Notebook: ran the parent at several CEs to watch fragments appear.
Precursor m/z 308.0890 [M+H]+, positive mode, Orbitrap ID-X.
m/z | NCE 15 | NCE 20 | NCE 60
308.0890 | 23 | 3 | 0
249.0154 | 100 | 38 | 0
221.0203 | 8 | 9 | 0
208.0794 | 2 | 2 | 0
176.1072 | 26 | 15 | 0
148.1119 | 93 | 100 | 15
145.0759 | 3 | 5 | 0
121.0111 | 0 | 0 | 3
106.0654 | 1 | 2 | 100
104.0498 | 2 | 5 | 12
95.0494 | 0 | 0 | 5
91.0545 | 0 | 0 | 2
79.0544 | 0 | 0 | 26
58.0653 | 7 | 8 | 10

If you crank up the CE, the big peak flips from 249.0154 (C11H9N2OS2+) to 106.0654 (C7H8N+).
Formula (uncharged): C14H17N3OS2
Proposed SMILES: c1(C)nnc(SC(C(=O)NC(C)C)c2ccccc2)s1
